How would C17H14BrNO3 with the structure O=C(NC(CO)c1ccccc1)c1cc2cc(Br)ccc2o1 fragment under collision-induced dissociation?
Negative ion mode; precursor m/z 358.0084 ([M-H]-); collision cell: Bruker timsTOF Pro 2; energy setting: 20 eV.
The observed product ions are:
358.0094:12|327.9984:55|194.9451:100|162.0561:18|132.0452:21|104.0516:13.
CCS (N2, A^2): 180.5
